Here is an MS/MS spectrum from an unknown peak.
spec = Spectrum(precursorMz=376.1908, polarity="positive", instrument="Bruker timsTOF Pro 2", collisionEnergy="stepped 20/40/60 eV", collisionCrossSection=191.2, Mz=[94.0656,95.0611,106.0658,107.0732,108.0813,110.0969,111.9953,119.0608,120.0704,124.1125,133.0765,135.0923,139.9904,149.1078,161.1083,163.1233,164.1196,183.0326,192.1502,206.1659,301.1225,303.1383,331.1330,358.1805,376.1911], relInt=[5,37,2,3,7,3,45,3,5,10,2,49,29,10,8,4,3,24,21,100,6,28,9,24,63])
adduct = [M+H]+
neutral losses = H2O (water) to 358.1805
formula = C19H26ClN5O
groups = amide; tertiary amine; pyridine; piperidine; pyrazole; aryl chloride
smiles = CCN1CCCC(CN(C)C(=O)c2ccc(Cl)cn2)C1c1cnn(C)c1
